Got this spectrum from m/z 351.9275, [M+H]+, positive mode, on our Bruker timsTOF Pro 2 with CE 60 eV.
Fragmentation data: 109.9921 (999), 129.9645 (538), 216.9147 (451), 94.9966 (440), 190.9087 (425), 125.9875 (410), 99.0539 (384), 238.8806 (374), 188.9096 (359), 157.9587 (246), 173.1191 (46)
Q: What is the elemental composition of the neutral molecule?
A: C8H7BrClN5O2S
Q: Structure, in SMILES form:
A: Cn1nnc(NS(=O)(=O)c2c(Cl)cccc2Br)n1
Q: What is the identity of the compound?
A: 2-bromo-6-chloro-N-(2-methyl-2H-1,2,3,4-tetrazol-5-yl)benzene-1-sulfonamide
